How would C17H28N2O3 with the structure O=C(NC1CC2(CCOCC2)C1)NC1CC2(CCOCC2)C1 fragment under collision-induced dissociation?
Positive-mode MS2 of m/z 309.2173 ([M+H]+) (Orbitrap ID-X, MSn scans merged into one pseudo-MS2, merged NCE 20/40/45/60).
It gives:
- high (30-100%): 81.0695 309.2170
- mid (5-30%): 55.0540 56.0493 61.0393 67.0539 79.0539 91.0540 95.0851 107.0852 142.1223 185.1279
- low (0-5%): 65.0385 125.0957
